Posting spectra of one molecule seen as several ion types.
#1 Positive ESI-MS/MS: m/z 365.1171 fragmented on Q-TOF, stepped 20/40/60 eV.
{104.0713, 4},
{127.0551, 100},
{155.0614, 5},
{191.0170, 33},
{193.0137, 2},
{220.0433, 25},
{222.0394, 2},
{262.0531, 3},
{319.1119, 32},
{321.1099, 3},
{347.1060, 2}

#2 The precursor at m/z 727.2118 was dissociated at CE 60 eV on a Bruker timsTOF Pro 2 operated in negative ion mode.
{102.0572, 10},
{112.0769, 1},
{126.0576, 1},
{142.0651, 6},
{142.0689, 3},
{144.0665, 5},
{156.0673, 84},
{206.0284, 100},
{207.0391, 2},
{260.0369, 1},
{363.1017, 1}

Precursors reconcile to 364.1098 from 365.1171 as [M+H]+, 364.1095 from 727.2118 as [2M-H]-.
1. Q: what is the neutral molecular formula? C17H20N2O5S
2. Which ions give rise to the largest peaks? from the [M+H]+ precursor, 319.1119 C16H19N2O3S+, 220.0433 C11H10NO2S+, 191.0170 C10H7O2S+, 127.0551 C10H7+, 104.0713 C4H10NO2+
3. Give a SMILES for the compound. CC(C)(NC(=O)CCNS(=O)(=O)c1ccc2ccccc2c1)C(=O)O
